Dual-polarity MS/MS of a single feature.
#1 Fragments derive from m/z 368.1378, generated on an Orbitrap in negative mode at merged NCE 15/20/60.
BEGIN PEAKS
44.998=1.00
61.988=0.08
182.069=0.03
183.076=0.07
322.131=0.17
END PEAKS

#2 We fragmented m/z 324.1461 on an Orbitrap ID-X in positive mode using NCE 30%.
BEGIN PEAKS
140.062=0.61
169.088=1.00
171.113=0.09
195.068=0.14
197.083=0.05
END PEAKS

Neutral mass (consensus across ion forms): 323.1396 from 368.1378 as [M+HCOO]-; 323.1388 from 324.1461 as [M+H]+
Formula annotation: C14H18FN5O3. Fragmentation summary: from the [M+H]+ precursor, 197.083 C8H10FN4O+; 195.068 C8H8FN4O+; 171.113 C8H15N2O2+; 169.088 C7H10FN4+; 140.062 C6H7FN3+. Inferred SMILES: O=C(NC1CCOCC1)N1CCN(c2ncc(F)cn2)C(=O)C1.
